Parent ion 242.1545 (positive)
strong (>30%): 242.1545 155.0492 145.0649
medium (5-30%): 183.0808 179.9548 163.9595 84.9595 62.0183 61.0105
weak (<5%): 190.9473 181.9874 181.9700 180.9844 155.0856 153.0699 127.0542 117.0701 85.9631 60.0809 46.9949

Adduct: [M]+
Formula: C16H20NO+
Precursor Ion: C16H20NO+
Neutral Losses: C3H9N (trimethylamine) to 183.0808
Name: beta-NETA
Smiles: C[N+](C)(C)CCC(=O)c1ccc2ccccc2c1
Instrument: Orbitrap ID-X
Collision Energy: stepped or merged NCE 20/45/60
